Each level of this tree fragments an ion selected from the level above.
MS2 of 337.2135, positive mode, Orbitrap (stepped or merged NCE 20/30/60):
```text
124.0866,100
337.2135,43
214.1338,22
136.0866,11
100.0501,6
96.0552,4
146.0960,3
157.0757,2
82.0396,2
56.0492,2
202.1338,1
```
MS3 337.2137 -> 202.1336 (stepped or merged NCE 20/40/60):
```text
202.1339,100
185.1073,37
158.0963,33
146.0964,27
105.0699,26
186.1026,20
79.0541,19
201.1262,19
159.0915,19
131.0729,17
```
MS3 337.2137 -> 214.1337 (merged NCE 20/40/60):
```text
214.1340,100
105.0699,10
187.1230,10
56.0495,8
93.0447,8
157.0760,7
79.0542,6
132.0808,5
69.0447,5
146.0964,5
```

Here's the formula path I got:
C19H25N6+ -(C7H9N3)-> C12H16N3+
C19H25N6+ -(C6H9N3)-> C13H16N3+
Question: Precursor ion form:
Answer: [M+H]+
Question: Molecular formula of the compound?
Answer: C19H24N6
Question: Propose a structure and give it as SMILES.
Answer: Cc1ccc(C)c(-n2ncc(NCc3nnc4n3CCCC4)c2C)c1
